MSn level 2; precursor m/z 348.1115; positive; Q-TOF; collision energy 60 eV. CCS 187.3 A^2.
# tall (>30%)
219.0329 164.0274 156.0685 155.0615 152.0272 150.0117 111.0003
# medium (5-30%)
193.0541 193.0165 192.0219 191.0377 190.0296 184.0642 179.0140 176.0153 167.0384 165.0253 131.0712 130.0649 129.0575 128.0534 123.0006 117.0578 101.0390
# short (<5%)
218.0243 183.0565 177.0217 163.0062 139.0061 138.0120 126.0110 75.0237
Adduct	[M+H]+
Formula	C17H18ClN3O3
Rdbe	10
Smiles	Cc1c(C(=O)NC(C)(C(=O)O)C2CC2)cnn1-c1cccc(Cl)c1
